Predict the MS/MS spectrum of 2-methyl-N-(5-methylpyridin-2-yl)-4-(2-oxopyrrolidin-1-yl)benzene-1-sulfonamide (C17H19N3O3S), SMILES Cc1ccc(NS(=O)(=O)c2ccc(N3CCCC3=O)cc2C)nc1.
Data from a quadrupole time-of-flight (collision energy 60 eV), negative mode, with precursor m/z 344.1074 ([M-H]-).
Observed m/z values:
Intermediate (5-30%): 123.0139,150.0016 [C7H4NOS-],151.0088 [C7H5NOS-],164.0179 [C8H6NOS-] | Dominant (30-100%): 105.0460 [C6H5N2-],107.0618 [C6H7N2-],192.0490 [C10H10NOS-],220.0440 [C11H10NO2S-]
